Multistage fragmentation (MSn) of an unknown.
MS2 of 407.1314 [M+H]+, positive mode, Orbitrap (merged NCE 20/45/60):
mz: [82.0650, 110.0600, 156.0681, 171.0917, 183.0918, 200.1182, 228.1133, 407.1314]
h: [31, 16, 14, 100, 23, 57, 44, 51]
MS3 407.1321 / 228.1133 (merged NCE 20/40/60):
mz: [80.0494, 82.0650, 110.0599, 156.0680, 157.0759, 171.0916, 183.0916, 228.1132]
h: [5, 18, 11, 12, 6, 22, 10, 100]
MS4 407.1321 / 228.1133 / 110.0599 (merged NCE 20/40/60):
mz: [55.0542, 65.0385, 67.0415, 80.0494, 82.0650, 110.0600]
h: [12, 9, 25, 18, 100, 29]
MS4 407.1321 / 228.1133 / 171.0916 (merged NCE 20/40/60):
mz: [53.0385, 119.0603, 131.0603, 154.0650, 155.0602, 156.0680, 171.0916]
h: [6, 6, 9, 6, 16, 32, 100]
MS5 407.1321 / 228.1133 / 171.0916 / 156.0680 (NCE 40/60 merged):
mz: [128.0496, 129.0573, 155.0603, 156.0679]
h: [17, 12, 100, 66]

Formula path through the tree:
C22H17F2N4O2+, minus C9H3F2NO gives C13H14N3O+, minus C7H6N2 gives C6H8NO+
C22H17F2N4O2+, minus C9H3F2NO gives C13H14N3O+, minus C2H3NO gives C11H11N2+, minus CH3 gives C10H8N2+
{"formula": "C22H16F2N4O2", "smiles": "C#Cc1cc(F)c(NC(=O)C(=O)N2CC=C(c3c[nH]c4ncccc34)CC2)c(F)c1"}
